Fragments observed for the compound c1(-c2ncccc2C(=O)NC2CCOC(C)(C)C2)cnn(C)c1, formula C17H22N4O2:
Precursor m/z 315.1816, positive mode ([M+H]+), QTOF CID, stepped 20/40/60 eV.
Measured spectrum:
S (over 30%): 186.0666,315.1822
M (5 to 30%): 95.0854,104.0495,131.0606,158.0715,203.0933
W (up to 5%): 90.0337,117.0451,143.0481,145.0401
